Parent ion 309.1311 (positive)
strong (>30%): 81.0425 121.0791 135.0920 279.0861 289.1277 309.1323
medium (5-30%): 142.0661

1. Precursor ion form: [M+H-CH3OH]+
2. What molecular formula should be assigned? C16H19F3N4O
3. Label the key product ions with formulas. 289.1277 C15H15F2N4+, 279.0861 C13H10F3N4+, 135.0920 C8H11N2+
4. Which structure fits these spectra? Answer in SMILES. COC1(c2nccn2C)CCN(c2ccc(C(F)(F)F)cn2)CC1
5. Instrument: Bruker timsTOF Pro 2
6. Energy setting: stepped 20/40/60 eV
7. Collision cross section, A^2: 163.1
